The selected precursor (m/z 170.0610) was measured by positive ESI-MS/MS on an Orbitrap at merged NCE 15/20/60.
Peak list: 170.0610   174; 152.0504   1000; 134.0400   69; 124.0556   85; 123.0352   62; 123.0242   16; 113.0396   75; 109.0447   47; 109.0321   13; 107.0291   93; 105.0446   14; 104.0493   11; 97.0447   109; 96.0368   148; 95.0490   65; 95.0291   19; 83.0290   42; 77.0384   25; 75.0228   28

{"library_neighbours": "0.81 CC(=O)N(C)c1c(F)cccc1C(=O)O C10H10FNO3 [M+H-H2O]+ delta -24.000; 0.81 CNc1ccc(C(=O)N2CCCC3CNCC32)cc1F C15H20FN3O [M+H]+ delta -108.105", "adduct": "[M+H]+", "formula": "C8H8FNO2", "fragments": "152.0504 C8H7FNO+; 134.0400 C8H5FN+; 124.0556 C7H7FN+; 113.0396 C6H6FO+; 107.0291 C7H4F+; 97.0447 C6H6F+; 96.0368 C6H5F+; 95.0490 C6H7O+", "diagnostic_ions": "109.0447 = fluorobenzyl, 77.0384 = phenyl", "smiles": "CNc1ccc(F)cc1C(=O)O"}
